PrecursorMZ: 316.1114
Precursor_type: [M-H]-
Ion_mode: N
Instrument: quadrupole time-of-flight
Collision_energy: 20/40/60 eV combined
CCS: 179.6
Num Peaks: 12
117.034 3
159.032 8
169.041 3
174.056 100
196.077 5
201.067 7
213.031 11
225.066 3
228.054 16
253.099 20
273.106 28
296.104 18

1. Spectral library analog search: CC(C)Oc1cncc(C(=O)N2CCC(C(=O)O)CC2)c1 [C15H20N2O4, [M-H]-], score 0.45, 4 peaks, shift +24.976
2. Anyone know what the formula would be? C16H16FN3O3
3. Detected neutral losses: FH (hydrogen fluoride) to 296.104, CHNO (isocyanic acid) to 273.106
4. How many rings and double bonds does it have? 10
5. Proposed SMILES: Cn1cc(C(=O)N2CC(F)CC2C(N)=O)c2ccccc2c1=O
